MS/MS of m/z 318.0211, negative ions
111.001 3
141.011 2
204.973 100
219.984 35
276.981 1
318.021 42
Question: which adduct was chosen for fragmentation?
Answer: [M-H]-
Question: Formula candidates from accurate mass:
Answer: C12H14ClNO5S (+0.8 ppm), C15H11Cl2N3O (+1.4 ppm), C10H5N7O6 (-5.5 ppm), C8H14ClNO10 (-7.0 ppm), C11H11F2N3O2S2 (+7.2 ppm); 82 CHNOPSFCl formulas within 10 ppm
Question: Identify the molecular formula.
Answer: C12H14ClNO5S
Question: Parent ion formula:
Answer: C12H13ClNO5S-
Question: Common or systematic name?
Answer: 2-(3-chloro-4-methoxybenzenesulfonamido)pent-4-enoic acid
Question: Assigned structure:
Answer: C=CCC(NS(=O)(=O)c1ccc(OC)c(Cl)c1)C(=O)O
Question: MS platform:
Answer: Bruker timsTOF Pro 2
Question: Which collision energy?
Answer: 20 eV
Question: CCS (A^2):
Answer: 169.5
